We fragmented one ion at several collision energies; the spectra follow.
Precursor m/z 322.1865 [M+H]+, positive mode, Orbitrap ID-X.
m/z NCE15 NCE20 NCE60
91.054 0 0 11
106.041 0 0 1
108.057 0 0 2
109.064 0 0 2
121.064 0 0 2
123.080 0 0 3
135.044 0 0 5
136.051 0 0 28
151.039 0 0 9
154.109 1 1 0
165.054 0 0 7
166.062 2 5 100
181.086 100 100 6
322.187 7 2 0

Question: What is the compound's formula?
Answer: C15H23N5O3
Question: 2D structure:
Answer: CCCCn1nnnc1NCc1ccc(OC)c(OC)c1OC
